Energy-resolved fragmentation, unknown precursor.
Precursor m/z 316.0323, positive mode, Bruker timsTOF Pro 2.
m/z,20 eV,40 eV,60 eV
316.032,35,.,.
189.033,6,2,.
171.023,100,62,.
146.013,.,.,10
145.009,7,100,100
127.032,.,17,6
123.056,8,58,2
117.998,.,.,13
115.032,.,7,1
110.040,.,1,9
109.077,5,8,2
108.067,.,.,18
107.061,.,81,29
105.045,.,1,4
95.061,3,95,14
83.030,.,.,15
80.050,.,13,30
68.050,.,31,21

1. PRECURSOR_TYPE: [M+H]+
2. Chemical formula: C12H11ClFN3O2S
3. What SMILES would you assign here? C1Cc2ncc(S(=O)(=O)Nc3ccc(F)c(Cl)c3)n2C1
